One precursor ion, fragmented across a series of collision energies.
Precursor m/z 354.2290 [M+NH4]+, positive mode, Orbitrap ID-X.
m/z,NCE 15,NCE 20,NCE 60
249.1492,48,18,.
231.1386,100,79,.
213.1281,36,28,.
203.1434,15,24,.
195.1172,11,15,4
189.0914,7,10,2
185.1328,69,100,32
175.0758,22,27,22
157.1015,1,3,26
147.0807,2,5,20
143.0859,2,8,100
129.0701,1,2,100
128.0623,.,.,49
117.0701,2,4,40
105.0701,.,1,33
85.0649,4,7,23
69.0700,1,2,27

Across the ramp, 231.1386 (C15H19O2+) is the base peak at the low end and 143.0859 (C11H11+) at the high end.
Question: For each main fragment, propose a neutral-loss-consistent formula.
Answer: 249.1492 C15H21O3+; 231.1386 C15H19O2+; 213.1281 C15H17O+; 203.1434 C14H19O+; 195.1172 C15H15+; 185.1328 C14H17+; 175.0758 C11H11O2+; 157.1015 C12H13+
Question: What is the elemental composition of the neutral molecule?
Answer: C19H28O5
Question: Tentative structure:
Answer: C=C1C(=O)OC2CC(C)=C(C(C)CCCO)C(OC(=O)C(C)C)C12
Question: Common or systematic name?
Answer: 6-O-Isobutyrylbritannilactone
